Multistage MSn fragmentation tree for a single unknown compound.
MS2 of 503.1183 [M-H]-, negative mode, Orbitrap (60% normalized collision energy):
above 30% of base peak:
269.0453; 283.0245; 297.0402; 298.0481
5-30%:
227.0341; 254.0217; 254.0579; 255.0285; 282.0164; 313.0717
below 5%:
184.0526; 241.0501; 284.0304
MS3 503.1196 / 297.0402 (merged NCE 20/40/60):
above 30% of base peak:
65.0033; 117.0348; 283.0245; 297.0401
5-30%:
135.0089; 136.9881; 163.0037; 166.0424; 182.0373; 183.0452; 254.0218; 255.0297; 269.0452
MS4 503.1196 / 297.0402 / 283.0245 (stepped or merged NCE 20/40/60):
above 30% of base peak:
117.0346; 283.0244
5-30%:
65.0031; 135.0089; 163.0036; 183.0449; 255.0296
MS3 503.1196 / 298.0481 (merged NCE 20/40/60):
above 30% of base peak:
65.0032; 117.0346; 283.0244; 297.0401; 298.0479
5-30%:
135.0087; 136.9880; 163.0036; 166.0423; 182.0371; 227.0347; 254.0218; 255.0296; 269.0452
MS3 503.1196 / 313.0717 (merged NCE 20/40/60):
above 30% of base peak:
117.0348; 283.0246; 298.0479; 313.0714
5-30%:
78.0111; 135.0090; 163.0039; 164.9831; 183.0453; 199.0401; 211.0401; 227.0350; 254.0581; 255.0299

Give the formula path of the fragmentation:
C24H23O12-, minus C8H14O6 gives C16H9O6-, minus CH2 gives C15H7O6-
C24H23O12-, minus C8H13O6 gives C16H10O6-
C24H23O12-, minus C7H10O6 gives C17H13O6-
Which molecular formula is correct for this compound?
C24H24O12
Can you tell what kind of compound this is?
Phenylpropanoids and polyketides / Flavonoids
Chemical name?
Comanthosid A
Report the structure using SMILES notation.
COC(=O)C1OC(Oc2cc3oc(-c4ccc(OC)cc4)cc(=O)c3c(O)c2OC)C(O)C(O)C1O
Which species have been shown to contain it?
Comanthosphace japonica
